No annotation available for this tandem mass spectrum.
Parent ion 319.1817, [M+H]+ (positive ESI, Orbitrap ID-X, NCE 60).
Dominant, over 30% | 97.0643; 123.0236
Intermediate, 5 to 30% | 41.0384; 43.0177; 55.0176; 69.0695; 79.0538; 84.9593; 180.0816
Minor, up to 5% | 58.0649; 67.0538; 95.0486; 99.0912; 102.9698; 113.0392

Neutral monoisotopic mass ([M+H]+): 319.1817 - 1.0073 = 318.1744 Da
We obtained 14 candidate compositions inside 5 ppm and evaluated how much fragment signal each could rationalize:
C9H25F2N6O2P -0.1 ppm, 66%
C18H23FN2O2 +0.2 ppm, 95%
C15H24F2N2O3 -3.4 ppm, 51%
C21H22N2O +3.8 ppm, 95%
C18H23FN2O2 and C21H22N2O tie on the fragments. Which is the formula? C18H23FN2O2 (+0.2 ppm, RDBE 8).
Product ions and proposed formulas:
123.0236 C7H4FO+, loss of C11H20N2O
97.0643 C6H9O+, loss of C12H15FN2O
79.0538 C6H7+, loss of C12H17FN2O2
69.0695 C5H9+, loss of C13H15FN2O2
41.0384 C3H5+, loss of C15H19FN2O2
Fragment-to-structure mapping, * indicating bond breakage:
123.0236 *C(=O)c1ccc(F)cc1
97.0643 *C(=O)C1CC1(C)C
79.0538 *c1ccc(*)cc1
69.0695 *C1CC1(C)C
Identified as CC1(C)CC1C(=O)N1CCCN(C(=O)c2ccc(F)cc2)CC1 (molecular formula C18H23FN2O2).
Because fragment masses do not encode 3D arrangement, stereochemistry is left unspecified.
